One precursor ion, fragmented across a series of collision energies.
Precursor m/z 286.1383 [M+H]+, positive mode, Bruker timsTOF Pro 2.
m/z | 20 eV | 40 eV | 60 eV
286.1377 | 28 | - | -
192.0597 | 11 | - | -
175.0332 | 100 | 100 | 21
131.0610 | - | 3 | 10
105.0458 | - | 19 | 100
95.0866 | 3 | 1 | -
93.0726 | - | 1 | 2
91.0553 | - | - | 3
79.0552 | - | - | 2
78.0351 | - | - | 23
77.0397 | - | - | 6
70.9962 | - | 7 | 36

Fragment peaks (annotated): 192.0597 C9H10N3S+; 175.0332 C9H7N2S+; 78.0351 C5H4N+. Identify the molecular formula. C16H19N3S. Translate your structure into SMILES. c1ccc(-c2nc(CNC3CC4(CCC4)C3)cs2)nc1.
